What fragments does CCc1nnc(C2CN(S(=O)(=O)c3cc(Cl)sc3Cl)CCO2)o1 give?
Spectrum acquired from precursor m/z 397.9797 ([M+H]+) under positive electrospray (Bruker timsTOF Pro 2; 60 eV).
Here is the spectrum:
# DOMINANT [>30%]
106.945 150.917 [C4HCl2S+] 84.044 [C4H6NO+] 99.056 [C4H7N2O+] 152.082 [C7H10N3O+] 166.913
# INTERMEDIATE [5-30%]
138.917 125.071 [C6H9N2O+]
CCS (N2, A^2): 180.0
